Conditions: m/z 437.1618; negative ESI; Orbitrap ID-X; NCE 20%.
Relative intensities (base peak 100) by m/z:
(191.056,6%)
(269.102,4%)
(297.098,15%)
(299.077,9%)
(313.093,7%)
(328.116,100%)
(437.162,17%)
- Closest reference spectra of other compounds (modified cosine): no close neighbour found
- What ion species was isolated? [M-H]-
- Candidate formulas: C13H21F3N10O4 (-2.0 ppm), C23H23FN4O4 (-2.9 ppm), C16H28F5N2O4P (-3.7 ppm), C17H30N2O9S (+4.3 ppm); 102 CHNOPSFCl formulas within 5 ppm
- MolecularFormula: C23H23FN4O4
- Main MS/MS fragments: 313.093 C15H13N4O4-, 299.077 C14H11N4O4-, 297.098 C15H13N4O3-, 269.102 C14H13N4O2-, 191.056 C8H7N4O2-
- What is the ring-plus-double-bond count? 14
- Can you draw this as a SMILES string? CCOc1cc(C2C(C(=O)OC)=C(C)Nc3ncnn32)ccc1OCc1ccccc1F
